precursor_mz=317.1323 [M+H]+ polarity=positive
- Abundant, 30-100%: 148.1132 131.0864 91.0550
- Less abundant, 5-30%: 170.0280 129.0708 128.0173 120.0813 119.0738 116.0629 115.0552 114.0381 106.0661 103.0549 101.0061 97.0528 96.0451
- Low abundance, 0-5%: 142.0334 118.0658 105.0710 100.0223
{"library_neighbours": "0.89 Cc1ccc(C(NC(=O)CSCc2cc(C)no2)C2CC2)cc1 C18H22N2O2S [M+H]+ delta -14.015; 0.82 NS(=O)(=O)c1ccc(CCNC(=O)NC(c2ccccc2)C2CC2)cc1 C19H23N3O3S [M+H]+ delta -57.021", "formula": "C17H20N2O2S", "fragments": "148.1132 C10H14N+, 131.0864 C10H11+, 91.0550 C7H7+", "smiles": "Cc1cc(CSCC(=O)NCC2(c3ccccc3)CC2)on1", "instrument": "Bruker timsTOF Pro 2", "collision_energy": "40 eV", "ccs": "172.1"}
